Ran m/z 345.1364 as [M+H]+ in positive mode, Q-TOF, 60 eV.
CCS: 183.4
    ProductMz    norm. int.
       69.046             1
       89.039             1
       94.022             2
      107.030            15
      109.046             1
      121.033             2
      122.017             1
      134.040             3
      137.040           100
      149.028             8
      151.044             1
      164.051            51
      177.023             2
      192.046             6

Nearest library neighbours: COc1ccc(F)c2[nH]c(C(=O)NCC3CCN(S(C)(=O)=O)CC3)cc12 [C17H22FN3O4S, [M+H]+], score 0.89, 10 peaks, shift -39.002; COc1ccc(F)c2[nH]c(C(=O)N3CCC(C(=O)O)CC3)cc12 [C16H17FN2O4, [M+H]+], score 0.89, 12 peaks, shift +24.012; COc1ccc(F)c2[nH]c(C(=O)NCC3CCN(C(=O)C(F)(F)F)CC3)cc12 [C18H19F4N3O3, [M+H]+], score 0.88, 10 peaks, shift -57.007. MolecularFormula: C17H17FN4O3. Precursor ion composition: C17H18FN4O3+. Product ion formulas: 192.046 C10H7FNO2+; 164.051 C9H7FNO+; 134.040 C8H5FN+. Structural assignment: COc1ccc(F)c2[nH]c(C(=O)NC3CC(O)C3n3cccn3)cc12.
